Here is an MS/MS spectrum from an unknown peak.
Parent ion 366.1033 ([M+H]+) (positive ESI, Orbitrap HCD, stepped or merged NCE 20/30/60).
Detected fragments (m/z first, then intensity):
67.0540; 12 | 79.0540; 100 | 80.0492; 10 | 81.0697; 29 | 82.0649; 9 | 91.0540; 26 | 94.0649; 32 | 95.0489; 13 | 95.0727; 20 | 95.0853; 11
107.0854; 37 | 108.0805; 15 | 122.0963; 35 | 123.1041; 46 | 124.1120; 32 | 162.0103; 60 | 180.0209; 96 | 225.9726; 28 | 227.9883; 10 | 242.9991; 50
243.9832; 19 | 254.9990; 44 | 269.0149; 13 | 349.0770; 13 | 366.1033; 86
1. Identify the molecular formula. C17H20ClN3O2S
2. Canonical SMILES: NCC1CN(S(=O)(=O)c2cccc3c(Cl)ccnc23)C2(CCC2)C1
